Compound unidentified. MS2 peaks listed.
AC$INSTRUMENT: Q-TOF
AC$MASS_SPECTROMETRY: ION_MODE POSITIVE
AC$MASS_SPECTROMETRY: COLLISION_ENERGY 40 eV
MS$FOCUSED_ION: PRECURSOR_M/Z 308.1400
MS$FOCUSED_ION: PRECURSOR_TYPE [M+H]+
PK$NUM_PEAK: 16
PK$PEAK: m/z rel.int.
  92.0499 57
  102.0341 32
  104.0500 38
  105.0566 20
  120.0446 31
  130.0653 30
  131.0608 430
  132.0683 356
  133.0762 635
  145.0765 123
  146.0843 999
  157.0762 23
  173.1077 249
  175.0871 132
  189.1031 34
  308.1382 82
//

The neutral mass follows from [M+H]+ as 308.1400 - 1.0073 = 307.1327 Da.
Mass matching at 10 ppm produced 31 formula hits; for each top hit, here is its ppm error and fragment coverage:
C15H18FN3O3 -1.6 ppm, 99%
C18H17N3O2 +2.1 ppm, 99%
C13H18ClN7 +4.9 ppm, 99%
C11H14FN9O +7.1 ppm, 99%
While C18H17N3O2 and C13H18ClN7 explain an equal share of the peaks, the assignment goes to C18H17N3O2 (+2.1 ppm, RDBE 12).
Main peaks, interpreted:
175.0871 C10H11N2O+, loss of C8H7NO
173.1077 C11H13N2+, loss of C7H5NO2
146.0843 C9H10N2+, loss of C9H8NO2
145.0765 C9H9N2+, loss of C9H9NO2
133.0762 C8H9N2+, loss of C10H9NO2
132.0683 C8H8N2+, loss of C10H10NO2
131.0608 C8H7N2+, loss of C10H11NO2
Structural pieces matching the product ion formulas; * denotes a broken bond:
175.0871 *C(O)Cn1c(C)nc2ccccc21
173.1077 *CC(*)Cn1c(C)nc2ccccc21
146.0843 *Cn1c(C)nc2ccccc21
145.0765 *Cn1c(C)nc2ccccc21
Confirmed: Cc1nc2ccccc2n1CC(O)COc1ccc(C#N)cc1 (C18H17N3O2).
